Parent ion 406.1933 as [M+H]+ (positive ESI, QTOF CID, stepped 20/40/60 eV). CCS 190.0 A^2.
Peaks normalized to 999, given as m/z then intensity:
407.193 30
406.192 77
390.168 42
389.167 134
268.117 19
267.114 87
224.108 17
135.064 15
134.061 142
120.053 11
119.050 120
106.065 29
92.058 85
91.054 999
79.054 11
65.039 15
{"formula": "C24H24FN3O2", "smiles": "NC(=O)c1cccc(CN(Cc2ccccc2)C(=O)NCCc2ccc(F)cc2)c1"}
